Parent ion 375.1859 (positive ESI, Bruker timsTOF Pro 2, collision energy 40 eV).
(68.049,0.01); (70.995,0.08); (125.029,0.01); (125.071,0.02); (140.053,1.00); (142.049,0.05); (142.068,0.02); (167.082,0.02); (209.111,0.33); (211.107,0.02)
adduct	[M+H]+
neutral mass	374.1776
formula	C19H26N4O2S
smiles	CCCc1nc(CN2CCC(Oc3ccnc(CNC(C)=O)c3)C2)cs1
